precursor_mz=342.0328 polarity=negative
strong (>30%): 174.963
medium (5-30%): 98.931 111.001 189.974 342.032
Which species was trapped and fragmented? [M-H]-. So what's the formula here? C13H14ClN3O4S. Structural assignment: S(=O)(=O)(NC(C(=O)O)c1cnn(C)c1C)c1ccccc1Cl. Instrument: Bruker timsTOF Pro 2. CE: stepped 20/40/60 eV. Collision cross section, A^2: 169.8.
